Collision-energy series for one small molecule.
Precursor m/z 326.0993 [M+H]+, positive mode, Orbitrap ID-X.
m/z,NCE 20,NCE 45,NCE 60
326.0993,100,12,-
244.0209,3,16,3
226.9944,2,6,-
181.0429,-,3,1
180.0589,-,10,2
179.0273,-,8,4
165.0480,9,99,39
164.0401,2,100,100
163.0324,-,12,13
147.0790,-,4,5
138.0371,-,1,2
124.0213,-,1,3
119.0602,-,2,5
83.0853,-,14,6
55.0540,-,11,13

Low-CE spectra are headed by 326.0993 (C14H20N3O2S2+); high-CE spectra are headed by 164.0401 (C8H8N2S+).
1. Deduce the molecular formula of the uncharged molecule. C14H19N3O2S2
2. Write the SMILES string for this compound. Cn1nccc1-c1csc(S(=O)(=O)NC2CCCCC2)c1
3. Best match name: N-CYCLOHEXYL-4-(1-METHYL-1H-PYRAZOL-5-YL)THIOPHENE-2-SULFONAMIDE
